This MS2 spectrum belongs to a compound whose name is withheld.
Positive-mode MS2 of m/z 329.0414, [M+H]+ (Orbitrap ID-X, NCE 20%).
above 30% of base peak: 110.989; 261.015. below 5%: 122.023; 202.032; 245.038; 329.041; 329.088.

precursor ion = C16H13N2O2S2+
formula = C16H12N2O2S2
groups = amide, furan, thiophene
smiles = O=C(c1cccs1)N1N=C(c2cccs2)CC1c1ccco1
